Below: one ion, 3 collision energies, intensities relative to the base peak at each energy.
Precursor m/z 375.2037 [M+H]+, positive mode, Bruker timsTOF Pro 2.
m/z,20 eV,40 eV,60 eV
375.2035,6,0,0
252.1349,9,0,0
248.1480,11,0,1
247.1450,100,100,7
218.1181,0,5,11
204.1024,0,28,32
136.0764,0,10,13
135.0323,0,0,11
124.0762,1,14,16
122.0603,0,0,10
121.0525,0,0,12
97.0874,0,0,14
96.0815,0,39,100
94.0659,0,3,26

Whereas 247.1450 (C14H19N2O2+) is the most intense fragment under gentle conditions, 96.0815 (C6H10N+) prevails under harsh ones.
Formula: C19H26N4O4. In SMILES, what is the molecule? n1oc(CN2CCC(C(=O)Nc3ccccc3OC)CC2)nc1C(C)OC.
